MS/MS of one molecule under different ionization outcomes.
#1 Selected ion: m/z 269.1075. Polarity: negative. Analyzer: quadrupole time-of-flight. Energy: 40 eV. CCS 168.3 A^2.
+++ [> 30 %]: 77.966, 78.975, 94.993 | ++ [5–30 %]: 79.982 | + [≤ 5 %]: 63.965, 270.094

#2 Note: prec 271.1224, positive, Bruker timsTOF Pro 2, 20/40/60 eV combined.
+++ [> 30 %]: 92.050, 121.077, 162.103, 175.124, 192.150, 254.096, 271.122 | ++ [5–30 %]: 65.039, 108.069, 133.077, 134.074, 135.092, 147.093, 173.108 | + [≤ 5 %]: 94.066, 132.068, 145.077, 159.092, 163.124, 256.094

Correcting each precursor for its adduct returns 270.1148 from 269.1075 as [M-H]-; 270.1151 from 271.1224 as [M+H]+.
formula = C11H18N4O2S
fragments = from the [M+H]+ precursor, 254.096 C11H16N3O2S+; 192.150 C11H18N3+; 175.124 C11H15N2+; 121.077 C7H9N2+; 92.050 C6H6N+
smiles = Cc1cccc(N2CCC(NS(N)(=O)=O)CC2)n1
